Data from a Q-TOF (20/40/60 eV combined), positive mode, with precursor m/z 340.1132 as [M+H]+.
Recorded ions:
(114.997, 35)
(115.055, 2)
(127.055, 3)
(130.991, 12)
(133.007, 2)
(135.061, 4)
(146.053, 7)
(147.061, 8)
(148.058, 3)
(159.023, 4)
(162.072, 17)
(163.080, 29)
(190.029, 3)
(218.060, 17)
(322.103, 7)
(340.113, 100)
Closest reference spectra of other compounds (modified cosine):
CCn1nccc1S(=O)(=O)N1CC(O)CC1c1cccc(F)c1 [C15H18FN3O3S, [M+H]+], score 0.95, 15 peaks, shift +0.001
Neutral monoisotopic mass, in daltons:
339.1053
Which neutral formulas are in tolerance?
C15H18FN3O3S (+1.9 ppm), C11H18FN3O8 (-5.5 ppm), C12H22NO8P (-7.0 ppm); 75 CHNOPSFCl formulas within 10 ppm
What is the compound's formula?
C15H18FN3O3S
Can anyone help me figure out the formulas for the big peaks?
322.103 C15H17FN3O2S+; 162.072 C10H9FN+; 147.061 C10H8F+; 130.991 C3H3N2O2S+; 114.997 C3H3N2OS+
Double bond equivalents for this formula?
8
Predicted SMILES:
CCn1nccc1S(=O)(=O)N1CC(O)CC1c1ccc(F)cc1
